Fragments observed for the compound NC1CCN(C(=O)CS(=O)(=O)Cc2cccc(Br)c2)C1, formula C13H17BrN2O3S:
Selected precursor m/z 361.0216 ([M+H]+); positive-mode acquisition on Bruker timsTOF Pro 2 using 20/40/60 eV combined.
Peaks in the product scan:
# Large (30-100%)
361.024, 168.966
# Medium (5-30%)
128.093, 90.048, 89.039, 87.093, 85.075, 69.058, 68.049
Collision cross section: 166.2
